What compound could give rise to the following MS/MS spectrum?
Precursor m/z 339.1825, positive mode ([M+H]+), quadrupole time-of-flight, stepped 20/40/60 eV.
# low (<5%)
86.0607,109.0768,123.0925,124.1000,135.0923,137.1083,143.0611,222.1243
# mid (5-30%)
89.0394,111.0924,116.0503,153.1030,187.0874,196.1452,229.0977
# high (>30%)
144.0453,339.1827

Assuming [M+H]+, subtracting the adduct gives 339.1825 - 1.0073 = 338.1752 Da for the neutral.
Filtering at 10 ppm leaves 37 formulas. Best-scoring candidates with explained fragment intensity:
C16H23FN4O3 -0.6 ppm, 90%
C19H22N4O2 +2.8 ppm, 100%
C14H23ClN8 +5.3 ppm, 92%
C12H19FN10O +7.4 ppm, 100%
Parsimony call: C19H22N4O2 (+2.8 ppm, RDBE 11) beats C12H19FN10O, which covers the fragments equally but needs more heteroatom kinds.
Peak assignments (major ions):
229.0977 C13H13N2O2+, loss of C6H10N2
196.1452 C10H18N3O+, loss of C9H5NO
187.0874 C11H11N2O+, loss of C8H12N2O
144.0453 C9H6NO+, loss of C10H17N3O
116.0503 C8H6N+, loss of C11H17N3O2
Fragment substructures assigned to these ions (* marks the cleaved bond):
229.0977 *C1COCCN1C(=O)c1cc2ccccc2[nH]1
196.1452 *N1CCOCC1c1c(C)nn(C)c1C
187.0874 *CCN(*)C(=O)c1cc2ccccc2[nH]1
144.0453 *C(=O)c1cc2ccccc2[nH]1
This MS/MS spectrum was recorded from Cc1nn(C)c(C)c1C1COCCN1C(=O)c1cc2ccccc2[nH]1, which has the formula C19H22N4O2.
